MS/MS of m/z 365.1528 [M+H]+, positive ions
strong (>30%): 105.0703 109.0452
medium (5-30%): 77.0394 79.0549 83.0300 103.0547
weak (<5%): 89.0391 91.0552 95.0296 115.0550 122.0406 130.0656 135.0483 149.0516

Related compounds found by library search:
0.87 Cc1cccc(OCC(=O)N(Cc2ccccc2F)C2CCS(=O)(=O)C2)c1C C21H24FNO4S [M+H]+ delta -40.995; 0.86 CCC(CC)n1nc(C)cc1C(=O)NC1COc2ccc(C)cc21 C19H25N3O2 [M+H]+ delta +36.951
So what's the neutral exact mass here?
364.1448
Which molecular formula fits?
C19H17FN6O
Which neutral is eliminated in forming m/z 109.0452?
C12H12N6O
Any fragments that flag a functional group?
109.0452 = fluorobenzyl
Structure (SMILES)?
Cc1ccc(Cc2nnn(Cc3nc(Cc4cccc(F)c4)no3)n2)cc1
MS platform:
Bruker timsTOF Pro 2
Energy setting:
60 eV
Collision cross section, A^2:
187.4
